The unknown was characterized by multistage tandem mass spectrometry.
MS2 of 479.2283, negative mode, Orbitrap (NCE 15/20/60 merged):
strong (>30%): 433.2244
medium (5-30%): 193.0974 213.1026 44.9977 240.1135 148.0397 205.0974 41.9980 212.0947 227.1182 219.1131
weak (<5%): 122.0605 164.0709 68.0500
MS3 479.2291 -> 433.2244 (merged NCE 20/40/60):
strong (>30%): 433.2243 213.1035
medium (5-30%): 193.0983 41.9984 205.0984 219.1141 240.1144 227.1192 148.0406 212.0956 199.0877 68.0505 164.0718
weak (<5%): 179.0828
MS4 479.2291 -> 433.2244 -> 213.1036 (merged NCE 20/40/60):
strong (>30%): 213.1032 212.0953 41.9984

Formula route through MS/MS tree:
C26H31N4O5- -(CH2O2)-> C25H29N4O3- -(C12H16N2O2)-> C13H13N2O-
Q: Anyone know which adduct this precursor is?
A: [M+HCOO]-
Q: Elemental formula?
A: C25H30N4O3
Q: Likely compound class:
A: Organic acids and derivatives > Carboxylic acids and derivatives
Q: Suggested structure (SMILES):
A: Cc1ccc(C2=NC3(CCN(CC(=O)NCc4cccc(OC)c4)CC3)NC2=O)cc1C
